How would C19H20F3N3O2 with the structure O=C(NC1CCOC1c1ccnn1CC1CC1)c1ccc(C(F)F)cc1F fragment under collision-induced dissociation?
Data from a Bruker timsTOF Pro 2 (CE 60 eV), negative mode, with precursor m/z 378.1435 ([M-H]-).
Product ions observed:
125.021(100); 105.015(38) (C7H2F-); 145.028(16) (C7H4F3-); 85.009(10)
